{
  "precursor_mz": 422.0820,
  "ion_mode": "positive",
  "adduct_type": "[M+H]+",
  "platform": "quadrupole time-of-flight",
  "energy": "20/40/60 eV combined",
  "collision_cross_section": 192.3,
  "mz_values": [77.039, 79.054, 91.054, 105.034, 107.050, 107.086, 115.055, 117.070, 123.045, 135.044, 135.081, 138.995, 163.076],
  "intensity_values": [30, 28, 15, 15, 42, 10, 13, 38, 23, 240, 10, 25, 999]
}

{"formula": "C20H20ClNO5S", "smiles": "O=C(NCc1cccc2c1OCCCO2)C1(S(=O)(=O)c2ccc(Cl)cc2)CC1", "name": "1-(4-chlorobenzenesulfonyl)-N-[(3,4-dihydro-2H-1,5-benzodioxepin-6-yl)methyl]cyclopropane-1-carboxamide"}
